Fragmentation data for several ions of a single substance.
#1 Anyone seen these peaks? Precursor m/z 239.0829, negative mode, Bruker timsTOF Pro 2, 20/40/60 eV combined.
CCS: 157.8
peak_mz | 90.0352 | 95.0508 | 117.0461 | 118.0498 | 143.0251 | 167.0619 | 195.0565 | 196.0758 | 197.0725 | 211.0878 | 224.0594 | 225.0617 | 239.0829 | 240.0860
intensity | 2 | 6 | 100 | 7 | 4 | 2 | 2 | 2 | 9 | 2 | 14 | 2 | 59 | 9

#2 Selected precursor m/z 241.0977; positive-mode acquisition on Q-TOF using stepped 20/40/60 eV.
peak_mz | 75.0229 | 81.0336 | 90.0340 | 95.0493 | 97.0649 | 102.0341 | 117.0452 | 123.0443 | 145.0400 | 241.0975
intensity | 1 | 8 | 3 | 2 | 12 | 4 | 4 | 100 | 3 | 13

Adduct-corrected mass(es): 240.0902 from 239.0829 as [M-H]-; 240.0904 from 241.0977 as [M+H]+.
Question: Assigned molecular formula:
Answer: C14H12N2O2
Question: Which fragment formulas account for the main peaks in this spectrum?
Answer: from the [M-H]- precursor, 224.0594 C13H8N2O2-; 197.0725 C12H9N2O-; 143.0251 C8H3N2O-; 117.0461 C7H5N2-; 95.0508 C6H7O-
Question: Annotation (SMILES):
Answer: N(C(=O)c1cc(C)oc1C)c1cccc(C#N)c1
